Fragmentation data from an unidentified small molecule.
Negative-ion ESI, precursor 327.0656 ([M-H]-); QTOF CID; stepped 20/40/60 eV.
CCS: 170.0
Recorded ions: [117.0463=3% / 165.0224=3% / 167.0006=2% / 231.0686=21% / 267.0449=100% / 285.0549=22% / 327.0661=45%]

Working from [M-H]-: M = 327.0656 + 1.0073 = 328.0729 Da.
Mass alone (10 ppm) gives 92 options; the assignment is C16H13ClN4O2, error +0.5 ppm, RDBE 12.
Interpreting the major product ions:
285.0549 C14H10ClN4O-, loss of ketene (C2H2O)
267.0449 C14H8ClN4-, loss of C2H4O2
The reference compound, CC(=O)Nc1cc(Cl)ccc1NC(=O)c1cccc2cn[nH]c12, has the formula C16H13ClN4O2.
